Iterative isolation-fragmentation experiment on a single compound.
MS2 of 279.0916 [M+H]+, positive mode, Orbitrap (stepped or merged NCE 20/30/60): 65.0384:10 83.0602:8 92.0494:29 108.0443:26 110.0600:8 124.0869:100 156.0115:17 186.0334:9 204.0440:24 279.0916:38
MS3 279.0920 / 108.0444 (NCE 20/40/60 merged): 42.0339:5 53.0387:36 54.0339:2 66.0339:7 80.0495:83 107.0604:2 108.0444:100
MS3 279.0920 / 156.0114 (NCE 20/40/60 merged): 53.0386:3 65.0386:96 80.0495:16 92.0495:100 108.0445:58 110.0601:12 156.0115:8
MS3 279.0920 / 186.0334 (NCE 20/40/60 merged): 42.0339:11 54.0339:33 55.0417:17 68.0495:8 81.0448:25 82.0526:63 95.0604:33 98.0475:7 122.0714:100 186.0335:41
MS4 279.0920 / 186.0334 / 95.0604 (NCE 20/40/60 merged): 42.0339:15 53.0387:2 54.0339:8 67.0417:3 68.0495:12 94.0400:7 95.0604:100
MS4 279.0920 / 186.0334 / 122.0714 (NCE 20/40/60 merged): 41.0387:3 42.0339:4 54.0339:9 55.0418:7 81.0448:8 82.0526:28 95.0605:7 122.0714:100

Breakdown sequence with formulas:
C12H15N4O2S+, minus C6H9N3 gives C6H6NO2S+
C12H15N4O2S+, minus C6H7N gives C6H8N3O2S+, minus CHNO2S gives C5H7N2+
C12H15N4O2S+, minus C6H7N gives C6H8N3O2S+, minus O2S gives C6H8N3+
1. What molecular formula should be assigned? C12H14N4O2S
2. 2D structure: Cc1cc(NS(=O)(=O)c2ccc(N)cc2)nc(C)n1
3. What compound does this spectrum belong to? Sulfisomidine
